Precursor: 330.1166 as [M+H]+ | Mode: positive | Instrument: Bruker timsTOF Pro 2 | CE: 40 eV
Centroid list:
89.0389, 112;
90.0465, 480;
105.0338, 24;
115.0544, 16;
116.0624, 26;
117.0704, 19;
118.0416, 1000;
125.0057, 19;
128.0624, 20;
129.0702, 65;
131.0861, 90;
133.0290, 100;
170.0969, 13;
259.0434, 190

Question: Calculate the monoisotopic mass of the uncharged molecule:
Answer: 329.1086
Question: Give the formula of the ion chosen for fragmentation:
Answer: C18H20NO3S+
Question: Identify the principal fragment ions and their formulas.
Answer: 259.0434 C14H11O3S+; 118.0416 C8H6O+; 90.0465 C7H6+; 89.0389 C7H5+
Question: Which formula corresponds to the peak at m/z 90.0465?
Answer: C7H6+
Question: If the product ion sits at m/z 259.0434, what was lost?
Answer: C4H9N
Question: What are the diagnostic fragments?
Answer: 105.0338 = benzoyl
Question: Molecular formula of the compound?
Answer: C18H19NO3S
Question: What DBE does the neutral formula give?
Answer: 10
Question: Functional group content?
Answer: amide, benzene ring
Question: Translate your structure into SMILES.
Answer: CN(C(=O)c1cccc(CS(=O)(=O)c2ccccc2)c1)C1CC1
